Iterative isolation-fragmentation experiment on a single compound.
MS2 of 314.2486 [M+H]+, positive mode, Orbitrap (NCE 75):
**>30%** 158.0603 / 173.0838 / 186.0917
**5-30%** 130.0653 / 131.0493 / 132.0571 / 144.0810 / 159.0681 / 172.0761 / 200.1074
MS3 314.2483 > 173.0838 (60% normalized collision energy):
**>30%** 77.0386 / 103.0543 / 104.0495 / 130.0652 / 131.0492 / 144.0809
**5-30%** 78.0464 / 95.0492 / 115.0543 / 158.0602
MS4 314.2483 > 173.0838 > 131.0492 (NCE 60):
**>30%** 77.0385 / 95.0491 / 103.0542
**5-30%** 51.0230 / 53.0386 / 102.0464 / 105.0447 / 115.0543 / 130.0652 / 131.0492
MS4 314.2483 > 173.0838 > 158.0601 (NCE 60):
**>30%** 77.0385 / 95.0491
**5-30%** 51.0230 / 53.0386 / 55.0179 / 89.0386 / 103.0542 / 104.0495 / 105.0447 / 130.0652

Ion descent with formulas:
C21H32NO+ -(C10H21)-> C11H11NO+ -(C2H4N)-> C9H7O+
C21H32NO+ -(C10H21)-> C11H11NO+ -(CH3)-> C10H8NO+
FORMULA: C21H31NO
CLASS: Quinolones and derivatives
SMILES: CCCCCCCCCCCc1cc(=O)c2ccccc2n1C
NAME: 1-Methyl-2-undecylquinolin-4(1H)-one
REPORTED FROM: Tetradium ruticarpum
